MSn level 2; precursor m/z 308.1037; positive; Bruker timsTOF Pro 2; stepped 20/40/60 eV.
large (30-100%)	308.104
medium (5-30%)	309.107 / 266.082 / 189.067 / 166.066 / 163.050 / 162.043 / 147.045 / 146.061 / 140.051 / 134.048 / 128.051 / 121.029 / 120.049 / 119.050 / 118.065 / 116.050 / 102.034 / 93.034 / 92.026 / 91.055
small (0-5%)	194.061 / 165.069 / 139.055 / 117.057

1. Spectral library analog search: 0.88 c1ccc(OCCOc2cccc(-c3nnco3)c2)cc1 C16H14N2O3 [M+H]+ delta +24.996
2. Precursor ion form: [M+H]+
3. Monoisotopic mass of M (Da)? 307.0957
4. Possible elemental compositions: C17H13N3O3 (+2.4 ppm), C9H17F4N3O2S (-4.4 ppm), C13H17F3NO2P (+5.0 ppm), C12H11F2N7O (-9.4 ppm); 45 CHNOPSFCl formulas within 10 ppm
5. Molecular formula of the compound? C17H13N3O3
6. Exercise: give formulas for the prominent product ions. 266.082 C16H12NO3+, 163.050 C8H7N2O2+, 147.045 C9H7O2+, 146.061 C9H8NO+, 134.048 C7H6N2O+, 119.050 C8H7O+, 102.034 C7H4N+, 91.055 C7H7+
7. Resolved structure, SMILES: N#Cc1ccc(OCCOc2cccc(-c3nnco3)c2)cc1
8. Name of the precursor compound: 4-{2-[3-(1,3,4-oxadiazol-2-yl)phenoxy]ethoxy}benzonitrile
